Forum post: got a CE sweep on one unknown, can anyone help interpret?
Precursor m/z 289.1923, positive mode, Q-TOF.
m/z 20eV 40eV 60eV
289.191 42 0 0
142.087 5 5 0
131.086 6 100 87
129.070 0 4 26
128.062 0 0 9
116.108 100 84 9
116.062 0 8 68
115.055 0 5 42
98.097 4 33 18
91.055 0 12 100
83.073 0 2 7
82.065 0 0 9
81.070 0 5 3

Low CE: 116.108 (C6H14NO+) most intense. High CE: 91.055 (C7H7+) most intense.
- Precursor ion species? [M+H]+
- Top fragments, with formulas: 131.086 C10H11+, 129.070 C10H9+, 116.108 C6H14NO+, 116.062 C9H8+, 115.055 C9H7+, 98.097 C6H12N+, 91.055 C7H7+
- Composition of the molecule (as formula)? C17H24N2O2
- What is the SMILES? CC1CCN(C(=O)NCc2ccc3c(c2)CCC3)C1CO
